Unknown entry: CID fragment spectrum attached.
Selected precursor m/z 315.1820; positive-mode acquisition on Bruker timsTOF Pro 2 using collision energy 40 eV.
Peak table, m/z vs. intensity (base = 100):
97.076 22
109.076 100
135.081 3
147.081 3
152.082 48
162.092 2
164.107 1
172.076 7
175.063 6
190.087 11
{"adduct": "[M+H]+", "formula": "C17H22N4O2", "smiles": "COc1ccc2c(c1)CN(C(=O)NCc1cnn(C)c1C)CC2"}
